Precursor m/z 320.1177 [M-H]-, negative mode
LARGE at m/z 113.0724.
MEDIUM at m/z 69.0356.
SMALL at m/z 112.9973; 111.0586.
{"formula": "C16H20ClN3O2", "fragments": "113.0724 C5H9N2O-; 111.0586 C5H7N2O-; 69.0356 C4H5O-", "groups": "lactam, urea, benzene ring, aryl chloride", "smiles": "O=C1CCN(C(=O)NC(c2ccc(Cl)cc2)C2CC2)CCN1", "instrument": "Bruker timsTOF Pro 2", "collision_energy": "60 eV", "ccs": "177.8"}
